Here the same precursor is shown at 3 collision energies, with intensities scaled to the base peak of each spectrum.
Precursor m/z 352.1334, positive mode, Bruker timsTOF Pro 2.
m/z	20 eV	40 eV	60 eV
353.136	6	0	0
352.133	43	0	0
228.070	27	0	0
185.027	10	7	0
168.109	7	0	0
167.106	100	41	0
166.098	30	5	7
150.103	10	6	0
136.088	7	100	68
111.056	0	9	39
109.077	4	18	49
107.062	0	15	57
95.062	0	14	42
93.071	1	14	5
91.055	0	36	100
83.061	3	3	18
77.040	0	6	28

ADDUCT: [M+H]+
FRAGMENTS: 228.070 C10H14NO3S+, 185.027 C8H9O3S+, 166.098 C8H12N3O+, 150.103 C8H12N3+, 136.088 C7H10N3+, 111.056 C5H7N2O+, 109.077 C6H9N2+, 107.062 C6H7N2+
FORMULA: C16H21N3O4S
SMILES: COc1ccc(C)cc1S(=O)(=O)N1CCOC(c2cnn(C)c2)C1
